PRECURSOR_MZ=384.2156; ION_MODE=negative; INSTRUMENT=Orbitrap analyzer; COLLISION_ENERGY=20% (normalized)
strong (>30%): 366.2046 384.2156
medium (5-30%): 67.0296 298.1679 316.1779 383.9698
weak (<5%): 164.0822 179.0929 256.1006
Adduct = [M-H]-
Formula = C19H27N7O2
Smiles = CN(C)c1cc(N2CC(O)CC2CNC(=O)C2CC(n3ccnc3)C2)ncn1
